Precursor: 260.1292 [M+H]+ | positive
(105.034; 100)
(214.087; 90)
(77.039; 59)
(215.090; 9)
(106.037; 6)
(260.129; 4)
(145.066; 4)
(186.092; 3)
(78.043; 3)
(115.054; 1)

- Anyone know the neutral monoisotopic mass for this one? 259.1208
- Possible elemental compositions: C8H17N7OS (+1.5 ppm), C15H17NO3 (+4.2 ppm), C13H14FN5 (-5.4 ppm), C12H21NO3S (-8.8 ppm); 14 CHNOPSFCl formulas within 10 ppm
- Chemical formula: C15H17NO3
- What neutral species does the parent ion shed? C2H6O (ethanol) to 214.087
- RDB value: 8
- Annotated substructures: ester, amide, benzene ring, pyrrolidine
- What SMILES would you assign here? CCOC(=O)C12CC(CN1C(=O)c1ccccc1)C2
- Compound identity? ethyl 2-benzoyl-2-azabicyclo[2.1.1]hexane-1-carboxylate
- MS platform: Bruker timsTOF Pro 2
- Collision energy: stepped 20/40/60 eV
